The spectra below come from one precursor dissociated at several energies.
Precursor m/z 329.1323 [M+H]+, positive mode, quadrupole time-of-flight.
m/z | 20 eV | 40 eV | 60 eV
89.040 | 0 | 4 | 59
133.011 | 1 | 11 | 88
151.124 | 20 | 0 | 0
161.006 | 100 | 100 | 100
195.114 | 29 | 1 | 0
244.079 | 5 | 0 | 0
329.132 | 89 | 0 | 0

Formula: C18H20N2O2S
Smiles: O=C(c1cc2ccccc2s1)N1CCC(N2CCCC2=O)CC1
